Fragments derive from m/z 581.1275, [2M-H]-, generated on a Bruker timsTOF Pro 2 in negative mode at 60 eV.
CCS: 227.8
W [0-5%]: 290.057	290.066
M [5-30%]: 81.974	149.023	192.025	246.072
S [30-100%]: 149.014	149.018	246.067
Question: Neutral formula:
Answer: C13H13N3O3S
Question: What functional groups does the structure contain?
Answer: carboxylic acid; amide; pyridine; pyrrolidine
Question: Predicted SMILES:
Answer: Cc1nsc2ncc(C(=O)N3CCC(C(=O)O)C3)cc12
